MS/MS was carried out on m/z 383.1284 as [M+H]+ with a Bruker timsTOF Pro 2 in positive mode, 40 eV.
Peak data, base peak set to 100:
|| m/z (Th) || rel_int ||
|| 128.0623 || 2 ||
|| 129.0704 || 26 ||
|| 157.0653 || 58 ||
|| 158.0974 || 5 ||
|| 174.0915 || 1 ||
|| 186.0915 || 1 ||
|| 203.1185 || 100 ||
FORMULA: C20H19ClN4O2
SMILES: c1c(Cl)cccc1-c1noc(CN2CCc3c(CC(N)=O)cccc3C2)n1
